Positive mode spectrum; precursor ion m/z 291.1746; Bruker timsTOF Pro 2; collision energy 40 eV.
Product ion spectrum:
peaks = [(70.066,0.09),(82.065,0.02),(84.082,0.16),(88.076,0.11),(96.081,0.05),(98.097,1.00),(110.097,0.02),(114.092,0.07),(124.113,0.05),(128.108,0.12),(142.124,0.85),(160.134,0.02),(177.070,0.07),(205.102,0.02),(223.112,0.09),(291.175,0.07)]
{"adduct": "[M+H]+", "formula": "C13H26N2O3S", "groups": "alcohol, tertiary amine, sulfonamide, piperidine", "smiles": "O=S(=O)(NC1CCCC1)C1CCCN(CCCO)C1"}
